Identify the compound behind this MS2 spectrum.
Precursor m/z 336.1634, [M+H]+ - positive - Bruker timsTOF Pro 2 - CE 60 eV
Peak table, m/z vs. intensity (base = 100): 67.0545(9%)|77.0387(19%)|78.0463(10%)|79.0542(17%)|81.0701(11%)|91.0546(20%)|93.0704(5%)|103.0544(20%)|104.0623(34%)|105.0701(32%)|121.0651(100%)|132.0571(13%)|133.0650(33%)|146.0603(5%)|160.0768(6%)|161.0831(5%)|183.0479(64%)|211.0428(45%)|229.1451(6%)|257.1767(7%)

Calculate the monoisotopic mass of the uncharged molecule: 335.1555. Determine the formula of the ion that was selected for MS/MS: C18H26NO3S+. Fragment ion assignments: 211.0428 C10H11O3S+, 183.0479 C9H11O2S+, 133.0650 C9H9O+, 121.0651 C8H9O+, 105.0701 C8H9+, 104.0623 C8H8+, 103.0544 C8H7+, 91.0546 C7H7+. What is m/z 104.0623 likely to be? C8H8+. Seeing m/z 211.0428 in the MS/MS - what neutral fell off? C8H15N. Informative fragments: 77.0387 = phenyl. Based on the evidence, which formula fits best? C18H25NO3S. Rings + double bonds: 7. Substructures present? amide; benzene ring; piperidine. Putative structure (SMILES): Cc1cc(S(C)(=O)=O)cc(C(=O)N2CCC3(CCC3)CC2)c1C.
